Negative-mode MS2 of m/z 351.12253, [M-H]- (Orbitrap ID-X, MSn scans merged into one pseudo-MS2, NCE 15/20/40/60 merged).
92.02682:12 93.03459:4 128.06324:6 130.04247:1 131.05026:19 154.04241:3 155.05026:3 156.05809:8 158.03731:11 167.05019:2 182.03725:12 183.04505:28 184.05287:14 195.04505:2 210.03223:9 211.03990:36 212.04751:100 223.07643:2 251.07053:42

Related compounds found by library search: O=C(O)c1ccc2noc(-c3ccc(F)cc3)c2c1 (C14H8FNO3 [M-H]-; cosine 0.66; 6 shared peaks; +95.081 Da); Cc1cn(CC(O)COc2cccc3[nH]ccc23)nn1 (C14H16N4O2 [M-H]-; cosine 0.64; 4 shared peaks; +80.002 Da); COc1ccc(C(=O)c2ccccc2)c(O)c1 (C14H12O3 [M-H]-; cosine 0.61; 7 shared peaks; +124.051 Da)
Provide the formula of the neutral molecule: C21H20O5
Elemental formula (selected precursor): C21H19O5-
Major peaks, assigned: 251.07053 C16H11O3-; 212.04751 C13H8O3-; 211.03990 C13H7O3-
Q: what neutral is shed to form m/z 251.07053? C5H8O2
Tentative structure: C#CCOc1ccc(C(=O)c2ccc(OCCCCC(=O)O)cc2)cc1
Compound: 5-(4-(4-(Prop-2-yn-1-yloxy)benzoyl)phenoxy)pentanoic acid
